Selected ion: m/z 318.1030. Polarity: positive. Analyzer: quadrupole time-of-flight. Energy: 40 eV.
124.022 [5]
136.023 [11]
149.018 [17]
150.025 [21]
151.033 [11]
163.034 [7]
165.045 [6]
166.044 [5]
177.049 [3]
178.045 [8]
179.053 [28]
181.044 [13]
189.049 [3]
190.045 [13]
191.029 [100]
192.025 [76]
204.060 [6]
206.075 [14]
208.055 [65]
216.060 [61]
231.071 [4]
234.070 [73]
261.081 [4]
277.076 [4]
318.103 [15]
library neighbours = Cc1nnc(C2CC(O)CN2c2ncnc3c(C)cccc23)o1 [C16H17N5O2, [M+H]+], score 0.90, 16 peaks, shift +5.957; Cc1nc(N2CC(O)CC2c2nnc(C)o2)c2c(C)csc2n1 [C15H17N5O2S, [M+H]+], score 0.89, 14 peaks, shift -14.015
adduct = [M+H]+
candidate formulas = C12H9F2N9 (+2.6 ppm), C14H21ClNO3P (+3.0 ppm), C14H15N5O2S (+3.4 ppm); 55 CHNOPSFCl formulas within 10 ppm
formula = C14H15N5O2S
precursor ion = C14H16N5O2S+
fragments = 234.070 C11H12N3OS+, 216.060 C11H10N3S+, 208.055 C9H10N3OS+, 206.075 C10H12N3S+, 192.025 C8H6N3OS+, 191.029 C9H7N2OS+, 150.025 C7H6N2S+, 149.018 C7H5N2S+
smiles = Cc1nnc(C2CC(O)CN2c2ncnc3sc(C)cc23)o1
